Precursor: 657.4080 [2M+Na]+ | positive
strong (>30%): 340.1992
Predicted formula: C18H27N3O2. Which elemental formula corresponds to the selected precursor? C36H54N6NaO4+. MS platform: Bruker timsTOF Pro 2. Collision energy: 40 eV. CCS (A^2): 259.3.
